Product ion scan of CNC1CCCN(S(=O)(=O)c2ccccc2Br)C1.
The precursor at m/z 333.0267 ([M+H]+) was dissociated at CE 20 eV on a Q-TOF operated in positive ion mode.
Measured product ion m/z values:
HIGH, over 30%: 301.9847 [C11H13BrNO2S+], 333.0271 [C12H18BrN2O2S+] | MID, 5 to 30%: 218.9115 [C6H4BrO2S+], 247.9379 [C7H7BrNO2S+]
CCS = 160.9
